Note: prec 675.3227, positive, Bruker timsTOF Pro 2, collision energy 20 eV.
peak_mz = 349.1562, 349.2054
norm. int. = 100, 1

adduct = [2M+Na]+
neutral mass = 326.1664
formula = C16H26N2O3S
